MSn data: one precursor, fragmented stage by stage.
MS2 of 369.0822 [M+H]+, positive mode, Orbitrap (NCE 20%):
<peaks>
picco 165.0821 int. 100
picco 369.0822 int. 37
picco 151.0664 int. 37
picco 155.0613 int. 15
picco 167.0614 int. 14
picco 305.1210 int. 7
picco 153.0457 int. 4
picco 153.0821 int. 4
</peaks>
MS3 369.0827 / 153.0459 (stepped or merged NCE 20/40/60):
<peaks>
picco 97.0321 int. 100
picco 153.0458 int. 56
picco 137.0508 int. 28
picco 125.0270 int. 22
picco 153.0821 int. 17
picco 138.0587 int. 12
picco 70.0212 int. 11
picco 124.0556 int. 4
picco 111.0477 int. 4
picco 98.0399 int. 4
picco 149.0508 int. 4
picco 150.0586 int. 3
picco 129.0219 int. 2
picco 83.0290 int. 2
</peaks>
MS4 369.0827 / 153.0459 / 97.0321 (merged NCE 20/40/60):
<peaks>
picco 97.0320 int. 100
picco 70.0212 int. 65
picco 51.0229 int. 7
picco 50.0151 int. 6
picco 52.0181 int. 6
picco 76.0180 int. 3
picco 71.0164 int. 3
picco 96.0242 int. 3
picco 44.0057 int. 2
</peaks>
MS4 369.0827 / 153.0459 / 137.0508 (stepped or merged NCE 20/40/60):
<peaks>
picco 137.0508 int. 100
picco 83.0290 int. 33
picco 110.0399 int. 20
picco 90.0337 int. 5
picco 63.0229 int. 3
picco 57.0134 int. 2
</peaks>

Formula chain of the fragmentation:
C15H15F2N4O3S+, minus C8H9FN2O2S gives C7H6FN2O+, minus C2H2NO gives C5H4FN+
C15H15F2N4O3S+, minus C8H9FN2O2S gives C7H6FN2O+, minus O gives C7H6FN2+
formula	C15H14F2N4O3S
smiles	CN1c2ccc(F)cc2N(CCNC(=O)c2ccncc2F)S1(=O)=O
